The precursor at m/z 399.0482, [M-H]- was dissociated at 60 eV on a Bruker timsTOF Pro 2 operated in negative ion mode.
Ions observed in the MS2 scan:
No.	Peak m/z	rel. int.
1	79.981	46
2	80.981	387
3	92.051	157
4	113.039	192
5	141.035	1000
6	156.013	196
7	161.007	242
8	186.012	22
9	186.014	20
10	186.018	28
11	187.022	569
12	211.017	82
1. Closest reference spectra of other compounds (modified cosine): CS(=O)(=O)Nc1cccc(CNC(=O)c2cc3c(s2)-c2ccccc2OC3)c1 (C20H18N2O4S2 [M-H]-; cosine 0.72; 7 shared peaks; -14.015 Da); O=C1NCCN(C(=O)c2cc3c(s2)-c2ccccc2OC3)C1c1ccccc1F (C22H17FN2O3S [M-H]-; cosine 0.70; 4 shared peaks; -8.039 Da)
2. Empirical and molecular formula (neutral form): C19H16N2O4S2
3. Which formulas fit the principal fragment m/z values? 187.022 C11H7OS-; 156.013 C6H6NO2S-; 80.981 C4HS-
4. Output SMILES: NS(=O)(=O)c1ccc(CNC(=O)c2cc3c(s2)-c2ccccc2OC3)cc1
5. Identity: N-[(4-sulfamoylphenyl)methyl]-4H-thieno[3,2-c]chromene-2-carboxamide
